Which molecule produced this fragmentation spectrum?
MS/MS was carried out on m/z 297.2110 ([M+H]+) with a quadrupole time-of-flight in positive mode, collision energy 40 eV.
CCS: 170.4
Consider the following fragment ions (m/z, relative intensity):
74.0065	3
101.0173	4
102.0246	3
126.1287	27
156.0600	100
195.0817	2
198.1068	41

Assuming [M+H]+, subtracting the adduct gives 297.2110 - 1.0073 = 296.2037 Da for the neutral.
Considering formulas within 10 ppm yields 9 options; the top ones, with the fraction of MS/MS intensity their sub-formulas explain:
C15H28N4S +0.9 ppm, 99%
C14H30ClFN2O +2.2 ppm, 78%
C13H30FN2O2P +2.8 ppm, 95%
Formula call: C15H28N4S | +0.9 ppm | RDBE 4
Assigned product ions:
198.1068 C9H16N3S+, loss of C6H13N
156.0600 C6H10N3S+, loss of C9H19N
126.1287 C8H16N+, loss of C7H13N3S
101.0173 C3H5N2S+, loss of C12H24N2
Which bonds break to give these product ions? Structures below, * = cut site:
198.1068 *CCN(c1nc(CC)ns1)C(C)C
126.1287 *CCN1CCCCCC1
101.0173 *Cc1nsc(*)n1
The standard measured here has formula C15H28N4S and structure CCc1nsc(N(CCN2CCCCCC2)C(C)C)n1.
